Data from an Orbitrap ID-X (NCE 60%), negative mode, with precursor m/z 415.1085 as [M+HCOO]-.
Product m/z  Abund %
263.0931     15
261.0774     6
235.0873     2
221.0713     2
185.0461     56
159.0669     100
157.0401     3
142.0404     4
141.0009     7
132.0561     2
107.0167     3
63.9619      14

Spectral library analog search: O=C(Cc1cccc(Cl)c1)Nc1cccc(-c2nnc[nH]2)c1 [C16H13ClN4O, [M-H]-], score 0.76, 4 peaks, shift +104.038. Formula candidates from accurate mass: C13H21F2N2O6P (-0.6 ppm), C18H18N4O3S (+0.9 ppm), C14H17F2N6O2P (-4.2 ppm); 62 CHNOPSFCl formulas within 5 ppm. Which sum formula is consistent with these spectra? C18H18N4O3S. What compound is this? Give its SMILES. CC(C)S(=O)(=O)c1ccccc1C(=O)Nc1cccc(-c2ncn[nH]2)c1.
